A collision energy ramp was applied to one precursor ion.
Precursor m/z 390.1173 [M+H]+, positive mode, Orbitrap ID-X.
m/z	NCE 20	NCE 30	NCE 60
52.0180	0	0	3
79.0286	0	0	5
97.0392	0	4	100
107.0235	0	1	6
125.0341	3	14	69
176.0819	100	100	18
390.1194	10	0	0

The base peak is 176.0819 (C9H10N3O+) when the collision energy is low and 97.0392 (C4H5N2O+) when it is high.
{"fragments": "176.0819 C9H10N3O+; 97.0392 C4H5N2O+", "formula": "C18H14F3N5O2", "name": "2-(2-{3-[3-(TRIFLUOROMETHYL)PHENYL]-1,2,4-OXADIAZOL-5-YL}PYRROLIDINE-1-CARBONYL)PYRAZINE", "smiles": "O=C(c1cnccn1)N1CCCC1c1nc(-c2cccc(C(F)(F)F)c2)no1"}
